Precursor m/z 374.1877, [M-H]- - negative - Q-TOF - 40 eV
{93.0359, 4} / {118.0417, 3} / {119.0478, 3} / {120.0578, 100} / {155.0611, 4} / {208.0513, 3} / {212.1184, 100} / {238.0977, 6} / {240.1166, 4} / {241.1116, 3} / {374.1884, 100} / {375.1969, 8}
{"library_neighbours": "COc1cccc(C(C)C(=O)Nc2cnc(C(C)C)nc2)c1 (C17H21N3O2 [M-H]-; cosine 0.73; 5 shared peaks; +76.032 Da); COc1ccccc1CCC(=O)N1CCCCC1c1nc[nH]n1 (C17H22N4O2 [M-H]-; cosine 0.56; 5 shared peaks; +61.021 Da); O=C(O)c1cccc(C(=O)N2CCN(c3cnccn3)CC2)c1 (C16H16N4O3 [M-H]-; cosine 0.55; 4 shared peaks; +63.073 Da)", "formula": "C23H25N3O2", "precursor_ion": "C23H24N3O2-", "fragments": "238.0977 C14H12N3O-; 212.1184 C13H14N3-; 155.0611 C10H7N2-; 93.0359 C6H5O-", "groups": "amide, methoxy, benzene ring, pyrazole", "smiles": "c1(C(C)C(=O)Nc2c(C)c(C3CC3)nn2-c2ccccc2)ccc(OC)cc1"}
